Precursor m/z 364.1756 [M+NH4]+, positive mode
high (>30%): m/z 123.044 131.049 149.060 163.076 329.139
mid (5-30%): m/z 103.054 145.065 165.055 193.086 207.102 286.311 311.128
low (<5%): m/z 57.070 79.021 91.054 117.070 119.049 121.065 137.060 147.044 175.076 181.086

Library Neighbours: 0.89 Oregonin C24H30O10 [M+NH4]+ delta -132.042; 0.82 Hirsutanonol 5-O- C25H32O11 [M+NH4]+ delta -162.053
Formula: C19H22O6
Fragments: 163.076 C10H11O2+; 149.060 C9H9O2+; 123.044 C7H7O2+
Diagnostic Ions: 57.070 = butyl cation
Smiles: c1cc(O)c(O)cc1CCC(=O)CCC(O)Cc1ccc(O)c(O)c1
Instrument: Orbitrap ID-X
Collision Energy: merged NCE 15/20/60
